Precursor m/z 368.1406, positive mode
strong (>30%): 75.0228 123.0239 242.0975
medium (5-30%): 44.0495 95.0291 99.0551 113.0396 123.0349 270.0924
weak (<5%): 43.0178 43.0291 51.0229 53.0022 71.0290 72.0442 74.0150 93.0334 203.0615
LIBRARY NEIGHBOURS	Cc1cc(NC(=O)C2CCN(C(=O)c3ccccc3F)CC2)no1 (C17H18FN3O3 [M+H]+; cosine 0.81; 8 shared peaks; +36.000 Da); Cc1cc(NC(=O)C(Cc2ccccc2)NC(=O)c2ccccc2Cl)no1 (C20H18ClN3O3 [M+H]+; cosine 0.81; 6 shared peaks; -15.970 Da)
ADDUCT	[M+H]+
FORMULA	C20H18FN3O3
PRECURSOR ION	C20H19FN3O3+
SMILES	c1cccc(CC(NC(=O)c2cccc(F)c2)C(=O)Nc2cc(C)on2)c1
INSTRUMENT	Orbitrap ID-X, MSn scans merged into one pseudo-MS2
COLLISION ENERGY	stepped or merged NCE 15/20/40/60
